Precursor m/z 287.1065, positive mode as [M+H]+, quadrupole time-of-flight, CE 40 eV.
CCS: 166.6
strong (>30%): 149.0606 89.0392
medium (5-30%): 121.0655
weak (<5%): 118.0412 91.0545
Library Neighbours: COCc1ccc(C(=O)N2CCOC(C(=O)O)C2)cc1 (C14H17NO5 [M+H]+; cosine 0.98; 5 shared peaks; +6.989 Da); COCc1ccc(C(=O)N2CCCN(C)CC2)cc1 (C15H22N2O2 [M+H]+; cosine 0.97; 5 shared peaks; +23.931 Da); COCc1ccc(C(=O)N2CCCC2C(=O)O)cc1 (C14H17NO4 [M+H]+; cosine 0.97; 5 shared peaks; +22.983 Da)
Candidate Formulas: C12H15F5O2 (0.0 ppm), C12H18N2O4S (+1.7 ppm), C13H14N6S (-2.9 ppm), C7H13F3N6O3 (-3.1 ppm); 41 CHNOPSFCl formulas within 10 ppm
Formula: C12H18N2O4S
Fragments: 149.0606 C9H9O2+, 121.0655 C8H9O+, 89.0392 C7H5+
Smiles: C(CNC(=O)c1ccc(COC)cc1)NS(C)(=O)=O
